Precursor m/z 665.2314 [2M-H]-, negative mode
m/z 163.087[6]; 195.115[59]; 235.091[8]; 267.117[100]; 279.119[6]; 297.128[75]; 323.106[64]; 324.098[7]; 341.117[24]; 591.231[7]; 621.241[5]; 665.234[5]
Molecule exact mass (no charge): 333.1201
Top-ranked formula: C16H14F3N5
MS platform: Bruker timsTOF Pro 2
CE: 20/40/60 eV combined
CCS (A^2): 260.1
